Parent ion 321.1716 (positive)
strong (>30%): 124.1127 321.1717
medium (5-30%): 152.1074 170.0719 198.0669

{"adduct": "[M+H]+", "neutral_mass": "320.1637", "candidate_formulas": "C19H20N4O (+1.9 ppm), C13H22F2N4O3 (-5.2 ppm), C13H25ClN4O3 (+8.8 ppm); 30 CHNOPSFCl formulas within 10 ppm", "formula": "C19H20N4O", "precursor_ion": "C19H21N4O+", "fragments": "198.0669 C11H8N3O+, 170.0719 C10H8N3+, 124.1127 C8H14N+", "rdbe": "12", "smiles": "c1cc(-c2noc(C34CCCCC3NCC4)n2)c2cccnc2c1", "name": "rac-5-{5-[(3aR,7aS)-octahydro-1H-indol-3a-yl]-1,2,4-oxadiazol-3-yl}quinoline", "instrument": "Bruker timsTOF Pro 2", "collision_energy": "20 eV", "ccs": "183.9"}
